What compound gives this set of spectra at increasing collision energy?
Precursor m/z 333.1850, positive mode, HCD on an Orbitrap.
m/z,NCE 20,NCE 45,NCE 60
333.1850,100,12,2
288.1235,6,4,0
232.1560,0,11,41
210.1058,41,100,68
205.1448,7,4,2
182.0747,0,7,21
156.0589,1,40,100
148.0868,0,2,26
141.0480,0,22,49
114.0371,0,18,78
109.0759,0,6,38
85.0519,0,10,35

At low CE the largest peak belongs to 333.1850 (C16H25N6S+); by high CE, 156.0589 (C6H10N3S+) is largest.
1. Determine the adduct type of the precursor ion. [M+H]+
2. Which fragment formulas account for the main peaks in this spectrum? 210.1058 C10H16N3S+, 182.0747 C8H12N3S+, 156.0589 C6H10N3S+, 148.0868 C8H10N3+, 141.0480 C6H9N2S+, 109.0759 C6H9N2+
3. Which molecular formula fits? C16H24N6S
4. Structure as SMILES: Cc1cnc(N(C)C2CCCN(c3nc(C(C)C)ns3)C2)nc1
